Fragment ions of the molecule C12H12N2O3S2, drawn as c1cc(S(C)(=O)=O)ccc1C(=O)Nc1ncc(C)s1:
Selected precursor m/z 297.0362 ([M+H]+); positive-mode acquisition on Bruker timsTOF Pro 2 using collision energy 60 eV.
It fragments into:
93.034 100
121.029 92
92.026 36
104.026 30
65.039 29
77.039 22
76.031 14
120.021 8
200.040 8
109.011 7
79.054 6
110.019 4
91.054 4
183.013 4
75.023 4
81.033 4
